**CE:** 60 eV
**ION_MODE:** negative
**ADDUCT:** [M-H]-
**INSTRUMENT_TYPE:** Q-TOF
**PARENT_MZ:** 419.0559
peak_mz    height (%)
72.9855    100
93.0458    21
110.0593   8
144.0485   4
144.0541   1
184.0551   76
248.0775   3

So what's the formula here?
C16H16ClF3N4O2S
Q: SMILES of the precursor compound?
C(F)(F)(F)c1cc(CNC(=O)Nc2nnc(C3CCOCC3)s2)ccc1Cl
